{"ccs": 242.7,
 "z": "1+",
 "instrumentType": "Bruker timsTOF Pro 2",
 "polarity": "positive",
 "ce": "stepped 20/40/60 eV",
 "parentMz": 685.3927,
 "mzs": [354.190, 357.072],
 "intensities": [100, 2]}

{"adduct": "[2M+Na]+", "formula": "C17H25N5O2"}
